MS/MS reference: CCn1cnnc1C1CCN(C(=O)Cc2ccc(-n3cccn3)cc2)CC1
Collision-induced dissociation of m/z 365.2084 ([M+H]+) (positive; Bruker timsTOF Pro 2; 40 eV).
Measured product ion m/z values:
STRONG (> 30 %): 181.1453	157.0767
MEDIUM (5–30 %): 365.2087	347.1985	250.1346	179.1297	164.1192	153.1142
